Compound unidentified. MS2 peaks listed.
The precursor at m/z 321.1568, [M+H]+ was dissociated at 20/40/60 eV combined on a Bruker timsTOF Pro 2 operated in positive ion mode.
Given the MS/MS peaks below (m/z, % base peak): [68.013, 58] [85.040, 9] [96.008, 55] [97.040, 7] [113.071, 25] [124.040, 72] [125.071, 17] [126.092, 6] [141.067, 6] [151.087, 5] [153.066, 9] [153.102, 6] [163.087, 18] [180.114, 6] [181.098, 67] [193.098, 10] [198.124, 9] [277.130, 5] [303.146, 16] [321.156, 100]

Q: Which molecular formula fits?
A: C15H20N4O4
Q: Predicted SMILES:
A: CCc1nocc1C(=O)NC1COCC1Oc1cnn(CC)c1
